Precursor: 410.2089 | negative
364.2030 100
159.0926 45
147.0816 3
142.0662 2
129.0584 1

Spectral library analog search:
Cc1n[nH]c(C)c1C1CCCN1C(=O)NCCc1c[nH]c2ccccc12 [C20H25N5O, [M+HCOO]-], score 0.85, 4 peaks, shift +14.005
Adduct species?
[M+HCOO]-
Formula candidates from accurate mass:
C15H27N9S (-0.9 ppm), C22H27N3O2 (+1.0 ppm), C15H32FN5S2 (+6.5 ppm), C19H31N3O2S (-8.2 ppm), C19H28F5N (-9.6 ppm); 33 CHNOPSFCl formulas within 10 ppm
Give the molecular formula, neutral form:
C22H27N3O2
Annotated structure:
CC(CO)(CNC(=O)NCCc1c[nH]c2ccccc12)Cc1ccccc1
Instrument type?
Bruker timsTOF Pro 2
Which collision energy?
20/40/60 eV combined
Collision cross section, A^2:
201.6
